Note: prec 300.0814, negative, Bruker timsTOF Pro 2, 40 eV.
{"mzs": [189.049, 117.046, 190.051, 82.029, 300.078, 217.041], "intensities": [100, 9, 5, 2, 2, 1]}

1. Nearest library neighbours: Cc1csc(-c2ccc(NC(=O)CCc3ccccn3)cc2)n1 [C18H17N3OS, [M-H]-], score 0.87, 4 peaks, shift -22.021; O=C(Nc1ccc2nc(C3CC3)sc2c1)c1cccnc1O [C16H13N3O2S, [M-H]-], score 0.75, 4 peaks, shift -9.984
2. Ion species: [M-H]-
3. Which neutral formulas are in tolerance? C15H15N3O2S (+0.6 ppm), C9H21Cl2N5S (-2.6 ppm), C8H18ClFN5O2P (+5.3 ppm); 44 CHNOPSFCl formulas within 10 ppm
4. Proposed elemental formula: C15H15N3O2S
5. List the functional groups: amide; lactam; benzene ring; thiazole
6. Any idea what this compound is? N-[3-(4-methyl-1,3-thiazol-2-yl)phenyl]-5-oxopyrrolidine-2-carboxamide
7. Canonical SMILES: Cc1csc(-c2cccc(NC(=O)C3CCC(=O)N3)c2)n1
